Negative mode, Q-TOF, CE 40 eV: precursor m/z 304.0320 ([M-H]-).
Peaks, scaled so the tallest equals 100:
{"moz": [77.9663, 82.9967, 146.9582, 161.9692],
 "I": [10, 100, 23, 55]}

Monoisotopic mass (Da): 305.0392. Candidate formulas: C11H15NO5S2 (+0.4 ppm), C19H9ClFN (-4.8 ppm), C9H12ClF4N3S (+5.3 ppm); 61 CHNOPSFCl formulas within 10 ppm. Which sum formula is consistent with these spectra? C11H15NO5S2. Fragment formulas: 161.9692 C4H4NO2S2-; 146.9582 C4H3O2S2-; 82.9967 C4H3S-; 77.9663 NO2S-. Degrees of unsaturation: 5. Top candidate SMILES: O=C(O)C(NS(=O)(=O)c1cccs1)C1CCOCC1.
